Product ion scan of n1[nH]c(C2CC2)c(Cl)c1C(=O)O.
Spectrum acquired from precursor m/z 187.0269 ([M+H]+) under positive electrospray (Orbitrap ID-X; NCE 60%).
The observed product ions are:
INTENSE [above 30% of base peak]: 51.023; 77.039; 78.047; 87.000; 95.049
MODERATE [5-30%]: 53.039; 68.050; 78.034; 86.963; 105.045 [C6H5N2+]
